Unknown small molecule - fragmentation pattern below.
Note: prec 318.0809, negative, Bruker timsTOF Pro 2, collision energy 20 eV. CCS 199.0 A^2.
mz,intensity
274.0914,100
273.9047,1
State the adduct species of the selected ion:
[M-H]-
Neutral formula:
C16H17NO4S
Detected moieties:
carboxylic acid; amide; benzene ring; thiophene
Give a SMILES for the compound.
O=C(CC1CCCCO1)Nc1ccc2sc(C(=O)O)cc2c1
Which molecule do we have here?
5-[2-(oxan-2-yl)acetamido]-1-benzothiophene-2-carboxylic acid
